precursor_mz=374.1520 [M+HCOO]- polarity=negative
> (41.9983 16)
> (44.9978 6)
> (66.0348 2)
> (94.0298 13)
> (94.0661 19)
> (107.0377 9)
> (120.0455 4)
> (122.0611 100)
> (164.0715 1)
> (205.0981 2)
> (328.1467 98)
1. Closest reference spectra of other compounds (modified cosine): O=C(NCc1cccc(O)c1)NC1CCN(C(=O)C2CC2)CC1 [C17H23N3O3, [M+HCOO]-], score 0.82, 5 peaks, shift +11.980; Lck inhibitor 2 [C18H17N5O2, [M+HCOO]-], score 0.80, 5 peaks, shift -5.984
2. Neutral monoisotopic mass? 329.1540
3. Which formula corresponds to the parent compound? C18H20FN3O2
4. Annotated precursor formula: C19H21FN3O4-
5. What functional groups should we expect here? amide; aniline nitrogen; benzene ring; pyridine; pyrrolidine; aryl fluoride
6. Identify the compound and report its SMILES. CCc1cc(C(=O)NC2CCN(c3ccccc3F)C2)cc(=O)[nH]1
7. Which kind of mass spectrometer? Orbitrap ID-X, MSn scans merged into one pseudo-MS2
8. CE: stepped or merged NCE 15/20/40/60
